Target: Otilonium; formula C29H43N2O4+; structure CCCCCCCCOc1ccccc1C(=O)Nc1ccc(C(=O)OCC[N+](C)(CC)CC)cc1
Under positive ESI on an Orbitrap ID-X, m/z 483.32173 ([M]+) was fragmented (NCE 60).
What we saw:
data <- data.frame(moz = c(121.02827, 165.05478, 107.04891, 119.04901, 69.06960, 55.05403, 131.04901, 164.07062),
  intensity = c(100, 43, 33, 26, 22, 20, 12, 10))
